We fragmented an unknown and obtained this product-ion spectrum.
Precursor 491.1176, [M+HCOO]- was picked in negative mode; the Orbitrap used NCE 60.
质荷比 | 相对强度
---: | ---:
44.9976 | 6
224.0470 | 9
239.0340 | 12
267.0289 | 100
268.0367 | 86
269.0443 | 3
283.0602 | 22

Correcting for [M+HCOO]-, the parent compound comes out at 491.1176 - 44.9982 = 446.1194 Da.
Considering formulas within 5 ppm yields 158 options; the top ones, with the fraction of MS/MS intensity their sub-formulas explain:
C19H22N6O3S2 -0.2 ppm, 100%
C19H14N10O4 -1.2 ppm, 100%
C22H22O10 -4.3 ppm, 100%
Fragment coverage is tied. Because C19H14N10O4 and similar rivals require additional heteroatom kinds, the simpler C22H22O10 is chosen (-4.3 ppm; RDBE 12).
Interpretation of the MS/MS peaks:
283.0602 C16H11O5-, loss of C7H12O7
268.0367 C15H8O5-, loss of C8H15O7
267.0289 C15H7O5-, loss of C8H16O7
239.0340 C14H7O4-, loss of C9H16O8
224.0470 C14H8O3-, loss of C9H15O9
44.9976 CHO2-, loss of C22H22O10
Here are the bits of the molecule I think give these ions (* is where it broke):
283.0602 *Oc1cc2oc(-c3ccccc3)cc(=O)c2c(O)c1OC
268.0367 *Oc1cc2oc(-c3ccccc3)cc(=O)c2c(O)c1O*
267.0289 *Oc1cc2oc(-c3ccccc3)cc(=O)c2c(O)c1O*
Spectrum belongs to Oroxylin 7-O-glucoside (C22H22O10); structure given as COc1c(OC2OC(CO)C(O)C(O)C2O)cc2oc(-c3ccccc3)cc(=O)c2c1O.
Can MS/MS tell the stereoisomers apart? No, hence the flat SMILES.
